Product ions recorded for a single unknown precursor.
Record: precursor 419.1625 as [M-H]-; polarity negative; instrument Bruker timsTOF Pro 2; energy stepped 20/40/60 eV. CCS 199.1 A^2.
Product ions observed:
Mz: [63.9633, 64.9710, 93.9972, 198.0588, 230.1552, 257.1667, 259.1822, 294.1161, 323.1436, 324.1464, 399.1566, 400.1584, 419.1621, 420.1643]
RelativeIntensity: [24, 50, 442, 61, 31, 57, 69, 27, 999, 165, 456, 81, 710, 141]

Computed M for [M-H]-: 419.1625 + 1.0073 = 420.1698
Of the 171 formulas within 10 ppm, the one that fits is C19H27F3N2O3S (+0.8 ppm, RDBE 6).
Consistent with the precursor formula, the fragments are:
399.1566 C19H25F2N2O3S-, loss of hydrogen fluoride (FH)
323.1436 C16H23N2O3S-, loss of C3H3F3
230.1552 C15H20NO-, loss of C4H6F3NO2S
198.0588 C9H12NO2S-, loss of C10H14F3NO
93.9972 CH4NO2S-, loss of C18H22F3NO
64.9710 HO2S-, loss of C19H25F3N2O
Possible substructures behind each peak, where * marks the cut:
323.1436 *N(C(=O)c1cc(C)c(C)c(S(=O)(=O)NC)c1)C1CCCCC1
230.1552 *c1cc(C(=O)N(*)C2CCCCC2)cc(C)c1C
198.0588 *c1cc(C)c(C)c(S(=O)(=O)NC)c1
93.9972 *S(=O)(=O)NC
Hit: N-cyclohexyl-3,4-dimethyl-5-(methylsulfamoyl)-N-(3,3,3-trifluoropropyl)benzamide, C19H27F3N2O3S, CNS(=O)(=O)c1cc(C(=O)N(CCC(F)(F)F)C2CCCCC2)cc(C)c1C
